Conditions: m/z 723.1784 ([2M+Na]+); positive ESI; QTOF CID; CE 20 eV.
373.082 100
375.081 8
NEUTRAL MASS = 350.0936
FORMULA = C16H18N2O5S
PRECURSOR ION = C32H36N4NaO10S2+
